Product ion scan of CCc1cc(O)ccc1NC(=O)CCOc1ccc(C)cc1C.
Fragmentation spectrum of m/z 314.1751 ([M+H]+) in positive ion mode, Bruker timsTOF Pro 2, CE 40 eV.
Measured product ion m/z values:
79.055  0.056; 91.055  0.117; 105.070  0.869; 107.086  0.086; 108.082  0.117; 109.053  0.125; 110.060  0.092; 118.065  0.090; 122.060  0.095; 134.060  0.092; 135.068  0.188; 135.081  1.000; 136.077  0.873; 138.092  0.508; 146.061  0.572; 150.092  0.117; 163.064  0.079; 164.071  0.341; 177.091  0.112; 192.102  0.082
CCS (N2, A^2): 180.7
